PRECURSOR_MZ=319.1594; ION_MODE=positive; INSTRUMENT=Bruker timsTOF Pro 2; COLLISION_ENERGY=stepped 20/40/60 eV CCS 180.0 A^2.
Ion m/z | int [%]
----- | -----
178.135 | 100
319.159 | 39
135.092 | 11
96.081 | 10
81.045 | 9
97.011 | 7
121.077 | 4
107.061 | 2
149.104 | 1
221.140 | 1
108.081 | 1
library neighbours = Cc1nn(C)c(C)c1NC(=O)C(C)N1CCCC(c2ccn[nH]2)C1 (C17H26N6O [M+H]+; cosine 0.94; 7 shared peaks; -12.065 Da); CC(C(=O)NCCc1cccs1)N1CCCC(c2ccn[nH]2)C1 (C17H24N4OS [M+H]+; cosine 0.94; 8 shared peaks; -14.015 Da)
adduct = [M+H]+
formula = C16H22N4OS
groups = amide; tertiary amine; piperidine; thiophene; pyrazole
smiles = CC(C(=O)NCc1cccs1)N1CCCC(c2ccn[nH]2)C1
name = 2-[3-(1H-pyrazol-5-yl)piperidin-1-yl]-N-[(thiophen-2-yl)methyl]propanamide
